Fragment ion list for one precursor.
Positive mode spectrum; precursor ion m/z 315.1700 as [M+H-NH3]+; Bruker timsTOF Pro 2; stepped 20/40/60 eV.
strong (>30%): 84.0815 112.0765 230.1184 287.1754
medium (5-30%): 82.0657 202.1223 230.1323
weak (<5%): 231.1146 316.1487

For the [M+H-NH3]+ case the neutral comes to 315.1700 + 16.0193 = 331.1893 Da.
24 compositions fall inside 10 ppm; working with C18H25N3O3 (-1.0 ppm; RDBE 8).
With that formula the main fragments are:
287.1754 C17H23N2O2+, loss of carbon monoxide (CO)
231.1146 C13H15N2O2+, loss of C5H8O
230.1184 C14H16NO2+, loss of C4H7NO
202.1223 C13H16NO+, loss of C5H7NO2
112.0765 C6H10NO+, loss of C12H13NO2
84.0815 C5H10N+, loss of C13H13NO3; tetrahydropyridinium (piperidine type)
82.0657 C5H8N+, loss of C13H15NO3
Bond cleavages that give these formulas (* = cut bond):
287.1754 *C(C)(C)NC(=O)C1CCCN(C(=O)Cc2ccccc2)C1
230.1184 *C(=O)C1CCCN(C(=O)Cc2ccccc2)C1
202.1223 *C1CCCN(C(=O)Cc2ccccc2)C1
84.0815 *C1CCCN(*)C1
The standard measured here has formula C18H25N3O3 and structure CC(C)(NC(=O)C1CCCN(C(=O)Cc2ccccc2)C1)C(N)=O.
